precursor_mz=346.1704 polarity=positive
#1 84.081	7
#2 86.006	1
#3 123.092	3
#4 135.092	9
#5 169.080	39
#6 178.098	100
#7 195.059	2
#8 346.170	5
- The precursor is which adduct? [M+H]+
- Composition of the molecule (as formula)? C17H23N5OS
- Which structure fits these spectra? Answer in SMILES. CN(C)c1ncccc1CNC(=O)N1CCCCC1c1nccs1
- MS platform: Bruker timsTOF Pro 2
- CE: 20 eV
- Collision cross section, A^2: 179.0
